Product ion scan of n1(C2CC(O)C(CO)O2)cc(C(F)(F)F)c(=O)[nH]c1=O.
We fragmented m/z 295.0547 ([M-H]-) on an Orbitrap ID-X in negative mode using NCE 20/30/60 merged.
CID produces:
41.998 99
116.031 17
162.017 8
179.007 12
180.027 24
222.037 9
252.048 26
295.053 100
